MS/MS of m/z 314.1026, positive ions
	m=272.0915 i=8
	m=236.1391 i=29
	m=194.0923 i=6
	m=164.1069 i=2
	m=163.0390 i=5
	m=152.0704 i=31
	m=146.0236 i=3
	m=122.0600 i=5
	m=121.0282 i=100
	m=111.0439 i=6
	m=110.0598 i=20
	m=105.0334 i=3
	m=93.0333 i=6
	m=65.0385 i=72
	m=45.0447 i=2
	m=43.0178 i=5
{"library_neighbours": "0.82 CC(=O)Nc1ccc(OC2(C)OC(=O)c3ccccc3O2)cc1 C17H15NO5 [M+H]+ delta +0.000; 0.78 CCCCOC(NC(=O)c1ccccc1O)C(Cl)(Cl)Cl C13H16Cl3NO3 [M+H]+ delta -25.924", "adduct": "[M+H]+", "formula": "C17H15NO5", "precursor_ion": "C17H16NO5+", "fragments": "272.0915 C15H14NO4+, 152.0704 C8H10NO2+, 121.0282 C7H5O2+, 111.0439 C6H7O2+, 110.0598 C6H8NO+, 93.0333 C6H5O+, 65.0385 C5H5+, 43.0178 C2H3O+", "rdbe": "11", "smiles": "CC(=O)Nc1ccc(OC(=O)c2ccccc2OC(C)=O)cc1", "name": "Benorilate", "instrument": "Orbitrap ID-X, MSn scans merged into one pseudo-MS2", "collision_energy": "NCE 15/20/40/60 merged"}
